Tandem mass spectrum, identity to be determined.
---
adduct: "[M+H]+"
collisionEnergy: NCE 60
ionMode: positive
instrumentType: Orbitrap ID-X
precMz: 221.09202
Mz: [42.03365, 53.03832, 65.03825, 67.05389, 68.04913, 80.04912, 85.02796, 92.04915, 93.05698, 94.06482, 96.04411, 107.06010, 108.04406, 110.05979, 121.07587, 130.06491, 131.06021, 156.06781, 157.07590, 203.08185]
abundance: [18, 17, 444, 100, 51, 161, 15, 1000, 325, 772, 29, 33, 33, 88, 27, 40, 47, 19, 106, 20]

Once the [M+H]+ adduct is accounted for, M = 221.09202 - 1.0073 = 220.0847 Da.
Against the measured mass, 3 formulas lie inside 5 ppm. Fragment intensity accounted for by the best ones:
C11H12N2O3 -0.2 ppm, 100%
C9H14F2N2S +0.8 ppm, 88%
C6H13ClN6O +3.7 ppm, 60%
Anyone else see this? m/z 157.07590 fits C10H9N2+ from C11H12N2O3 but nothing from C9H14F2N2S.
We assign C11H12N2O3, which fits the MS/MS peaks best (-0.2 ppm; RDBE = 7).
What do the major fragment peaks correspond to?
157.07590 C10H9N2+, loss of CH4O3
94.06482 C6H8N+, loss of C5H5NO3
93.05698 C6H7N+, loss of C5H6NO3
92.04915 C6H6N+, loss of C5H7NO3
80.04912 C5H6N+, loss of C6H7NO3
Observed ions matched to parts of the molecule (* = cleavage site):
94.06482 *Cc1cccnc1
93.05698 *Cc1cccnc1
92.04915 *Cc1cccnc1
80.04912 *c1cccnc1
Taken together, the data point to O=C(O)C1CC(=O)N(Cc2cccnc2)C1 (C11H12N2O3).
